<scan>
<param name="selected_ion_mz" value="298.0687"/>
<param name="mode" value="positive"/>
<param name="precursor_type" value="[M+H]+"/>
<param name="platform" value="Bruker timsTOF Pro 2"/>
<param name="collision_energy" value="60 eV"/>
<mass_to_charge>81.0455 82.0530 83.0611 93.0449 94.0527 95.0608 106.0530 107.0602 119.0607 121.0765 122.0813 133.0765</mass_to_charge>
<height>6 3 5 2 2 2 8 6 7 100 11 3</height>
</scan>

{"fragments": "121.0765 C7H9N2+; 119.0607 C7H7N2+; 107.0602 C6H7N2+; 106.0530 C6H6N2+; 81.0455 C4H5N2+", "formula": "C12H15N3O2S2", "rdbe": "7", "groups": "sulfonamide; thiophene; imidazole", "smiles": "O=S(=O)(NCC1CCn2ccnc2C1)c1cccs1"}
